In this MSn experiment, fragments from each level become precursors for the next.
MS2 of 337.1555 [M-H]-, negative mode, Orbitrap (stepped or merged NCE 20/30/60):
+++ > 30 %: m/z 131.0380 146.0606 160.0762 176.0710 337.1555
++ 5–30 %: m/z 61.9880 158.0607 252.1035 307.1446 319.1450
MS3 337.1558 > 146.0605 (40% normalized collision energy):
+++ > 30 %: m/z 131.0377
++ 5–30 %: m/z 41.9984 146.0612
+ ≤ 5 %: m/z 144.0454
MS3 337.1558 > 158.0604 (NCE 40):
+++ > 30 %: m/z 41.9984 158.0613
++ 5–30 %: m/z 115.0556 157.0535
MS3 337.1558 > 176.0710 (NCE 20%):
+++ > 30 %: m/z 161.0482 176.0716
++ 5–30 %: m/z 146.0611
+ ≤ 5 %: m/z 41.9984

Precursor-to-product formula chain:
C20H21N2O3- -(C11H13NO2)-> C9H8NO-
C20H21N2O3- -(C10H13NO2)-> C10H8NO-
C20H21N2O3- -(C10H11NO)-> C10H10NO2-
Predicted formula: C20H22N2O3. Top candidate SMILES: CNC(=O)c1cccc(CCNC(=O)c2cccc3c2CCOC3)c1.
